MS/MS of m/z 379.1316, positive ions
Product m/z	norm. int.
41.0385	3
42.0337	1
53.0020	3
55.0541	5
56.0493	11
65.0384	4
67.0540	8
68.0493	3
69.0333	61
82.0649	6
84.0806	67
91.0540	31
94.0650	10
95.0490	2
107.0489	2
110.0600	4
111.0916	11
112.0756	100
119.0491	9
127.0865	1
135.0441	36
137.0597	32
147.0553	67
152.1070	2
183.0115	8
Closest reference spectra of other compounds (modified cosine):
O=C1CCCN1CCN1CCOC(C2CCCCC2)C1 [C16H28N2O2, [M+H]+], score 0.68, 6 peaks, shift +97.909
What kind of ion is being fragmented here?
[M+H]+
Possible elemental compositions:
C18H22N2O5S (-1.6 ppm), C10H21ClF2N6O5 (+3.5 ppm), C12H28Cl2N4O3S (-4.2 ppm), C15H23FN2O6S (-4.7 ppm), C16H21F3N2O3S (+4.8 ppm); 67 CHNOPSFCl formulas within 5 ppm
Formula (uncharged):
C18H22N2O5S
Ion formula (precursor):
C18H23N2O5S+
Diagnostic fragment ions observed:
91.0540 = benzyl/tropylium; 84.0806 = tetrahydropyridinium (piperidine type)
Structure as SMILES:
O=C(NS(=O)(=O)c1ccc2c(c1)CCO2)C1CCN(C(=O)C2CC2)CC1
MS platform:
Orbitrap ID-X
Collision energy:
60% (normalized)
